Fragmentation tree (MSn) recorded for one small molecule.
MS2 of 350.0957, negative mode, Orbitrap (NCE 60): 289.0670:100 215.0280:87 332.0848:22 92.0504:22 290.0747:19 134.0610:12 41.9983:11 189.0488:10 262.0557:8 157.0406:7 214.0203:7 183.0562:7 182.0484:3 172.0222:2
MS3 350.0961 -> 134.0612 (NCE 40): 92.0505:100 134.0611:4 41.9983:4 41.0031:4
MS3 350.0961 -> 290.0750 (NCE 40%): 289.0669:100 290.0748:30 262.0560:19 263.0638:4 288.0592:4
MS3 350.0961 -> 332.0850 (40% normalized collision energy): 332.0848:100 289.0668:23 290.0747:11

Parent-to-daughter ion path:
C19H16N3O2S- -(C11H8N2OS)-> C8H8NO-
C19H16N3O2S- -(C2H4O2)-> C17H12N3S-
C19H16N3O2S- -(H2O)-> C19H14N3OS-
Ionized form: [M-H]-
Formula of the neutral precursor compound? C19H17N3O2S
Any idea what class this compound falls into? Benzenoids > Benzene and substituted derivatives > Anilides
Enter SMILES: s1cccc1-c1ccc(N)c(NC(=O)c2ccc(NC(C)=O)cc2)c1
